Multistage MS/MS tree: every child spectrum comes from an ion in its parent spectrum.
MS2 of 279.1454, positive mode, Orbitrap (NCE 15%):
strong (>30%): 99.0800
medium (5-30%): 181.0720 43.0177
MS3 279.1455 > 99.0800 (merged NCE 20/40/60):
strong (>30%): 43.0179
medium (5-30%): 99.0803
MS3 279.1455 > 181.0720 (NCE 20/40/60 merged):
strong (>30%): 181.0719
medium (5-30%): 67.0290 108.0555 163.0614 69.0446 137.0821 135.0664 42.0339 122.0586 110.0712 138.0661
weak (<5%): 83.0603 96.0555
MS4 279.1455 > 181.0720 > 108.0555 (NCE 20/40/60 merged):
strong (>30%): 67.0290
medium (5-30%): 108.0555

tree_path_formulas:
C13H19N4O3+ -(C7H8N4O2)-> C6H11O+
C13H19N4O3+ -(C6H10O)-> C7H9N4O2+
1. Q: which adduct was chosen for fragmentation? [M+H]+
2. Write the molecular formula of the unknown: C13H18N4O3
3. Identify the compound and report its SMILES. CC(=O)CCCCOc1nc(=O)n(C)c2ncn(C)c12
